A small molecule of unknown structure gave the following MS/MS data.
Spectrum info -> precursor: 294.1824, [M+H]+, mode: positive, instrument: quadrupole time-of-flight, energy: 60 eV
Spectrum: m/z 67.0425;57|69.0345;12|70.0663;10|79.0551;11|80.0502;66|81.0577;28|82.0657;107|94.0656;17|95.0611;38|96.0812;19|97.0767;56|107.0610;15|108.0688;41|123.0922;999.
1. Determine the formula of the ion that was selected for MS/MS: C15H24N3O3+
2. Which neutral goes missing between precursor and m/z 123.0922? C8H13NO3
3. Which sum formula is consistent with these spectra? C15H23N3O3
4. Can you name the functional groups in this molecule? ester, amide, methoxy, pyrazole
5. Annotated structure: COC(=O)C1(CNC(=O)CC(C)c2c(C)n[nH]c2C)CC1
